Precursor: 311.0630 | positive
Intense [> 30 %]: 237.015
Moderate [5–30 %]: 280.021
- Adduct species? [M+H]+
- Determine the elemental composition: C12H14N4O2S2
- Top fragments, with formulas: 280.021 C11H10N3O2S2+, 237.015 C10H9N2OS2+
- Which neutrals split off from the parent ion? CH5N (methylamine) to 280.021
- Putative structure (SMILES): n1cnc2sc(C)c(C)c2c1SCC(=O)NC(=O)NC
- Common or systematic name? N-{[(5,6-dimethylthieno[2,3-d]pyrimidin-4-yl)sulfanyl]acetyl}-N'-methylurea
- Which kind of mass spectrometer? Orbitrap ID-X
- CE: 15% (normalized)
